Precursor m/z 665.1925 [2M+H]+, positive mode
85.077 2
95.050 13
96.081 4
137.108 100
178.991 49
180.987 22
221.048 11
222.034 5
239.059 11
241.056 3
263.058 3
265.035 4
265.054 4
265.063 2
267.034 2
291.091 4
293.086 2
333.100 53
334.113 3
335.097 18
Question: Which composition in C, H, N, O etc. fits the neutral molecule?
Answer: C17H17ClN2O3
Question: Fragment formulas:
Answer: 333.100 C17H18ClN2O3+; 178.991 C9H4ClO2+; 137.108 C8H13N2+
Question: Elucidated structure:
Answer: O=C1CC2(CCC2)N(C(=O)c2ccc(Cl)c3occc23)CCN1
Question: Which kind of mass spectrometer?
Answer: Bruker timsTOF Pro 2
Question: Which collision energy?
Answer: 40 eV
Question: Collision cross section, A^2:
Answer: 249.3
